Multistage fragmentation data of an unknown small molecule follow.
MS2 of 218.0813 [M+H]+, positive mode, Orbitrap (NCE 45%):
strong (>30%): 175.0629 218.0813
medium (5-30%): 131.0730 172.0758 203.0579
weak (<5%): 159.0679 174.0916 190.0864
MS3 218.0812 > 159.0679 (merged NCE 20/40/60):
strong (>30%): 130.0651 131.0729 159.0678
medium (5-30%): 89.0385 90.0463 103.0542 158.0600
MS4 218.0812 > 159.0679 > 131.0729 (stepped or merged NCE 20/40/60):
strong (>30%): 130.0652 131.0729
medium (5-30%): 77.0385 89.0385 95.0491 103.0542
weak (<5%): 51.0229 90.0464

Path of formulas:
C12H12NO3+ -(C2H3O2)-> C10H9NO+ -(CO)-> C9H9N+
FORMULA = C12H11NO3
SMILES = COc1ccc2nc(C)cc(C(=O)O)c2c1
